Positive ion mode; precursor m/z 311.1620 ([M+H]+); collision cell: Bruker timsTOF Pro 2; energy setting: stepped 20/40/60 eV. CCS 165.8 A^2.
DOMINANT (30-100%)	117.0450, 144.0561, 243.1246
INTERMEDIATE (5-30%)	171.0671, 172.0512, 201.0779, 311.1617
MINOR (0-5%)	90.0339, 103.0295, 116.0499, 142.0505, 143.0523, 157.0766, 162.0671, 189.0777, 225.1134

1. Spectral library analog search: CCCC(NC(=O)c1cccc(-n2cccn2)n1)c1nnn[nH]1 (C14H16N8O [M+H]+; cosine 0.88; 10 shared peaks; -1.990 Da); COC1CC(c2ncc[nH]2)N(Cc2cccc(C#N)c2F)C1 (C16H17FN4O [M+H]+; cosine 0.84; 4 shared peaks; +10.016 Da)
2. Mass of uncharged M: 310.1542
3. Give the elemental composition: C16H18N6O
4. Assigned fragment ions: 243.1246 C13H15N4O+, 201.0779 C10H9N4O+, 172.0512 C9H6N3O+, 144.0561 C8H6N3+, 117.0450 C7H5N2+
5. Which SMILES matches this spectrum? CC(CNC(=O)c1cccc(-n2cccn2)n1)Cn1ccnc1
